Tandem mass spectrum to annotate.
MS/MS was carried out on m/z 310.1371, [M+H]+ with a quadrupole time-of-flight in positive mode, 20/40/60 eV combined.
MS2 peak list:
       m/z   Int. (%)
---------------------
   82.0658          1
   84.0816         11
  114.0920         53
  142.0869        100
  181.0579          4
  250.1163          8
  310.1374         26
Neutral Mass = 309.1289
Precursor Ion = C15H18F2N3O2+
Fragments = 250.1163 C13H14F2N3+; 181.0579 C9H7F2N2+; 142.0869 C7H12NO2+; 114.0920 C6H12NO+; 84.0816 C5H10N+
Formula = C15H17F2N3O2
Rdbe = 8
Groups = ester, methoxy, tertiary amine, benzene ring, pyrrolidine, imidazole
Smiles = COC(=O)C1CCCN1Cc1nc2ccccc2n1C(F)F
